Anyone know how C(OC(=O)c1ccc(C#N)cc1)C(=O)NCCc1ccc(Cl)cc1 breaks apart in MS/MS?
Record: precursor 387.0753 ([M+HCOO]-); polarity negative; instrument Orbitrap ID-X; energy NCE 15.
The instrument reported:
strong (>30%): 146.0243 341.0698
medium (5-30%): 44.9977 160.0400 238.0273
weak (<5%): 203.0458 283.0645
